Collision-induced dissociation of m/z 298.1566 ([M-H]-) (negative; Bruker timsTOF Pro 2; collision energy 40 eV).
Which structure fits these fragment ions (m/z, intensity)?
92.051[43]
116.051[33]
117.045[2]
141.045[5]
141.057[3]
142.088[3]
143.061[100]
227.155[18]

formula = C17H21N3O2
smiles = CC1C(C(=O)O)CCCN1Cc1cnn(-c2ccccc2)c1
